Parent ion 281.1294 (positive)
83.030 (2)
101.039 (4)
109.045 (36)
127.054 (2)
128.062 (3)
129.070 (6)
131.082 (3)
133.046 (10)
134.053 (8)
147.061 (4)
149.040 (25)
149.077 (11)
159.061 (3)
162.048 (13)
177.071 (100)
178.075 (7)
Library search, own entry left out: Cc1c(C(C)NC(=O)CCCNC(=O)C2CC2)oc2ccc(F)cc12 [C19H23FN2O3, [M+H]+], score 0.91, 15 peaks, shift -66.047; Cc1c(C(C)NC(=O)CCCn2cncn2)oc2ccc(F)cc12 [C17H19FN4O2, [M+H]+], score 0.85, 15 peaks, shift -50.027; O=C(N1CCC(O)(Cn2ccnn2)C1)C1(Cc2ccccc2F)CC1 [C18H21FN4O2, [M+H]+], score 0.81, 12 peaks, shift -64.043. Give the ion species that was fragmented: [M+H]+. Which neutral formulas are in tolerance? C14H17FN2O3 (-0.7 ppm), C15H21O3P (-2.5 ppm), C8H18FN6O2P (+3.0 ppm), C12H22FO4P (-6.6 ppm), C12H14F2N6 (-9.6 ppm); 23 CHNOPSFCl formulas within 10 ppm. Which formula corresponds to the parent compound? C14H17FN2O3. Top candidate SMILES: Cc1c(C(C)NC(=O)NCCO)oc2ccc(F)cc12. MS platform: Bruker timsTOF Pro 2. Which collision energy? stepped 20/40/60 eV. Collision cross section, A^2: 234.1.
